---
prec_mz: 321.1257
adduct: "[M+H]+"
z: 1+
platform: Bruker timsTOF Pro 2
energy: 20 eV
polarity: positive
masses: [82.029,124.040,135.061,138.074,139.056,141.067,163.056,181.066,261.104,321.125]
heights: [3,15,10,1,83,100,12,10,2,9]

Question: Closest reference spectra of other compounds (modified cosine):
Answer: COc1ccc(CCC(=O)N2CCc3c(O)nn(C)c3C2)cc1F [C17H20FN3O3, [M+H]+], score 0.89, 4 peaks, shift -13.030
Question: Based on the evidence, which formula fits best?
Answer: C16H17FN2O4
Question: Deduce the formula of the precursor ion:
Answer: C16H18FN2O4+
Question: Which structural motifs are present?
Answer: carboxylic acid, amide, benzene ring, aryl fluoride
Question: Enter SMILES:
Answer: Cc1noc(C)c1C(=O)NC(C)(CC(=O)O)c1cccc(F)c1
Question: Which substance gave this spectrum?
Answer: 3-[(3,5-dimethyl-1,2-oxazol-4-yl)formamido]-3-(3-fluorophenyl)butanoic acid
